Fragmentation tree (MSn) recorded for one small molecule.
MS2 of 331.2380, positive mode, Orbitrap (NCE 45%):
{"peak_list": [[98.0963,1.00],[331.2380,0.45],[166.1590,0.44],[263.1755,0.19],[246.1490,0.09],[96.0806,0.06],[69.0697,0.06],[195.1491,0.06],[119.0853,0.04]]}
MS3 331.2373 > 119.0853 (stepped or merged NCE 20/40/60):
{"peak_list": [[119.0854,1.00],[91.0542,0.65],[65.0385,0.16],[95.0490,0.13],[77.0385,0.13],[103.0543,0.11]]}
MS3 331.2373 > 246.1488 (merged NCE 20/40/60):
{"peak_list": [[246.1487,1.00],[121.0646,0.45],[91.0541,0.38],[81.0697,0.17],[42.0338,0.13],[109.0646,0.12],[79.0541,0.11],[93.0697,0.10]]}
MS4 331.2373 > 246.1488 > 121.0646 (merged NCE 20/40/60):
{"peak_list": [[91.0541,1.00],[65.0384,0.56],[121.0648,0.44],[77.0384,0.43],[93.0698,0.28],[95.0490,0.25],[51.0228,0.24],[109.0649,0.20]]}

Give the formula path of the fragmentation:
C20H31N2O2+ -(C11H20N2O2)-> C9H11+
C20H31N2O2+ -(C5H11N)-> C15H20NO2+ -(C7H11NO)-> C8H9O+
Question: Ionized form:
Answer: [M+H]+
Question: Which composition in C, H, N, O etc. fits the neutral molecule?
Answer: C20H30N2O2
Question: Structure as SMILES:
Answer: Cc1cccc(OCC(=O)NCC2CCN(C3CCCC3)CC2)c1
